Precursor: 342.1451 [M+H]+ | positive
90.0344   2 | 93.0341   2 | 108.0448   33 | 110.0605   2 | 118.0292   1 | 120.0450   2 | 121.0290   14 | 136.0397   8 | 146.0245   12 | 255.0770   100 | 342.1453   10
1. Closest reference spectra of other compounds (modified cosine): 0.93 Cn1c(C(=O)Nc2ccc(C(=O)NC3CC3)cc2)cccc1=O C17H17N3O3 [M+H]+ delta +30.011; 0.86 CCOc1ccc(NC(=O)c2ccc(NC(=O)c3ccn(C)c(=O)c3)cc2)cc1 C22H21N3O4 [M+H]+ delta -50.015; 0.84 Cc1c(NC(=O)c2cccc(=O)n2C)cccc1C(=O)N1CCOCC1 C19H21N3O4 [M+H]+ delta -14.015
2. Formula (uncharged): C18H19N3O4
3. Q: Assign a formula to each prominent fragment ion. 255.0770 C14H11N2O3+; 146.0245 C8H4NO2+; 136.0397 C7H6NO2+; 121.0290 C7H5O2+; 108.0448 C6H6NO+
4. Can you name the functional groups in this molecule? amide; benzene ring; pyridine; morpholine
5. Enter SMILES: Cn1c(C(=O)Nc2ccc(C(=O)N3CCOCC3)cc2)cccc1=O
6. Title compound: 1-methyl-N-[4-(morpholine-4-carbonyl)phenyl]-6-oxo-1,6-dihydropyridine-2-carboxamide
7. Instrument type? Bruker timsTOF Pro 2
8. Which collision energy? stepped 20/40/60 eV
9. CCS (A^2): 174.5
